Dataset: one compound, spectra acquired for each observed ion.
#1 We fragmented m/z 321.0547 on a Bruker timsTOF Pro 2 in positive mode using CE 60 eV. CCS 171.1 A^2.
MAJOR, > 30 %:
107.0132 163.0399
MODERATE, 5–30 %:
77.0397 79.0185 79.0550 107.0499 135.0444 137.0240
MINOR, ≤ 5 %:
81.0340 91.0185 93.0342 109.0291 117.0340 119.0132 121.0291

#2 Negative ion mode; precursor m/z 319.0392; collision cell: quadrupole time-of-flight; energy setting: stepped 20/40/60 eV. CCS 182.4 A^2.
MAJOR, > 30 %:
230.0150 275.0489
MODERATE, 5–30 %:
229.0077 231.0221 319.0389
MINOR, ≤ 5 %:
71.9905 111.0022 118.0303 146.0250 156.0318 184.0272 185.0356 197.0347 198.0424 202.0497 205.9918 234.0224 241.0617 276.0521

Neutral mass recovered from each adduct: 320.0474 from 321.0547 as [M+H]+; 320.0465 from 319.0392 as [M-H]-.
- Which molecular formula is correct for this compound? C14H12N2O5S
- Write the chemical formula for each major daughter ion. from the [M+H]+ precursor, 163.0399 C9H7O3+, 137.0240 C7H5O3+, 107.0499 C7H7O+, 107.0132 C6H3O2+, 77.0397 C6H5+
- Canonical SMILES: O=C(O)c1csc(CNC(=O)c2cccc3c2OCCO3)n1
